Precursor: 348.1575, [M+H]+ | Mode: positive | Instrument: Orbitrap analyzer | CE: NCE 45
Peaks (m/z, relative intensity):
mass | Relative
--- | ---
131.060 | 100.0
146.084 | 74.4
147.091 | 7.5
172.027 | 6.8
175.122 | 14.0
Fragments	175.122 C11H15N2+, 172.027 C6H7ClN3O+, 147.091 C9H11N2+, 146.084 C9H10N2+, 131.060 C8H7N2+
Formula	C17H22ClN5O
Smiles	CCN(CC)c1ccc(C=NNC(=O)c2c(Cl)c(C)nn2C)cc1
